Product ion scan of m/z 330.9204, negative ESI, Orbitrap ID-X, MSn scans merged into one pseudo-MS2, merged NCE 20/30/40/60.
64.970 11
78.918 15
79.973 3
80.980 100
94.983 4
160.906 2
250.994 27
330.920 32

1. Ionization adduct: [M-H]-
2. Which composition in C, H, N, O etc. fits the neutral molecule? C10H9BrN2O2S2
3. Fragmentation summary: 250.994 C10H7N2O2S2-, 80.980 C4HS-, 78.918 Br-
4. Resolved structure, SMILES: O=S(=O)(NCc1cccnc1)c1ccc(Br)s1
5. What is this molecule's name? 5-bromo-N-(3-pyridinylmethyl)-2-thiophenesulfonamide
